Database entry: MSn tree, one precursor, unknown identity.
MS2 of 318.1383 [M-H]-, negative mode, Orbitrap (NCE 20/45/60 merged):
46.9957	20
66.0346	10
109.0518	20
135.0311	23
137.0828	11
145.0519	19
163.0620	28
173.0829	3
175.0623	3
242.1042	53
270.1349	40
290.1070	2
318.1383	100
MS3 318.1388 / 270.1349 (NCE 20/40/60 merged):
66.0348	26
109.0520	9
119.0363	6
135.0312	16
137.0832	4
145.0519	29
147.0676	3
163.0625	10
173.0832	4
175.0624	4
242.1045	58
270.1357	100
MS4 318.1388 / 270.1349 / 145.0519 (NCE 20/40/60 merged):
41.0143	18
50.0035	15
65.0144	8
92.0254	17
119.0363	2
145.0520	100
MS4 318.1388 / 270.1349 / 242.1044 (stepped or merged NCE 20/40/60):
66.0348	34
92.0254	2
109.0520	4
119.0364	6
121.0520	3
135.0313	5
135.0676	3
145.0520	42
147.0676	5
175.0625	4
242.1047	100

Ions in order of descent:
C15H20N5OS-, minus CH4S gives C14H16N5O-, minus C7H11NO gives C7H5N4-
C15H20N5OS-, minus CH4S gives C14H16N5O-, minus C2H4 gives C12H12N5O-
Formula	C15H21N5OS
Smiles	c1(C2CCC2)nc(NC(=O)C(CCSC)n2cccc2)n[nH]1
